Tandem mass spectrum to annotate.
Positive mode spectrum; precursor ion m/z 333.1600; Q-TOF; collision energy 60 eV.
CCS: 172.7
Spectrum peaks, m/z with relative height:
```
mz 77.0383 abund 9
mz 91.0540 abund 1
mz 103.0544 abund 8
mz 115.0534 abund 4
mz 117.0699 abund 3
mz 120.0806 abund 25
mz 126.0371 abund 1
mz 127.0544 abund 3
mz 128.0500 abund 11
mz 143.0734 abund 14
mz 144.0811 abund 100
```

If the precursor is [M+H-NH3]+, then M = 333.1600 + 16.0193 = 349.1793 Da.
10 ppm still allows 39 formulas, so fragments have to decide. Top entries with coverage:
C21H23N3O2 +0.7 ppm, 97%
C14H23N9S -1.3 ppm, 98%
C17H19N9 +8.4 ppm, 97%
C18H27N3O2S -9.0 ppm, 98%
The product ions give C21H23N3O2 and C14H23N9S the same support; formula: C21H23N3O2 (+0.7 ppm, RDBE 12).
How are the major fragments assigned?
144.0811 C10H10N+, loss of C11H11NO2
143.0734 C10H9N+, loss of C11H12NO2
128.0500 C9H6N+, loss of C12H15NO2
127.0544 C10H7+, loss of C11H14N2O2
120.0806 C8H10N+, loss of C13H11NO2
115.0534 C9H7+, loss of C12H14N2O2
103.0544 C8H7+, loss of C13H14N2O2
77.0383 C6H5+, loss of C15H16N2O2; phenyl
Conclusion: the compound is Cn1cc(CCC(=O)NC(C)(C(N)=O)c2ccccc2)c2ccccc21, formula C21H23N3O2.
